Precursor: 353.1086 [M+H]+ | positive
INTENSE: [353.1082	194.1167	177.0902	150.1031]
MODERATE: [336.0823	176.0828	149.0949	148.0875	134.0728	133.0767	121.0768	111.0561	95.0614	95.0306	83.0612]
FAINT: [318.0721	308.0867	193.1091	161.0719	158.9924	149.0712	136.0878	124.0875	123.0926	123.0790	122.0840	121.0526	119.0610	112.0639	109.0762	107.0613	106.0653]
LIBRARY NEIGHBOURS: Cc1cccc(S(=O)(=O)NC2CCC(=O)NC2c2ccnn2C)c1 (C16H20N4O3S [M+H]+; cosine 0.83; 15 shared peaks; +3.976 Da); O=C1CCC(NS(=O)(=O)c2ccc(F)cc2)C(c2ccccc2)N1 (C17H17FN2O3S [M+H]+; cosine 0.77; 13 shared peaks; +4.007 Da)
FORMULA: C15H17FN4O3S
PRECURSOR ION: C15H18FN4O3S+
FRAGMENTS: 336.0823 C15H15FN3O3S+; 150.1031 C8H12N3+; 109.0762 C6H9N2+; 95.0306 C6H4F+; 83.0612 C4H7N2+
SMILES: Cn1nccc1C1NC(=O)CCC1NS(=O)(=O)c1ccccc1F
INSTRUMENT: Bruker timsTOF Pro 2
COLLISION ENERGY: stepped 20/40/60 eV
CCS: 176.2
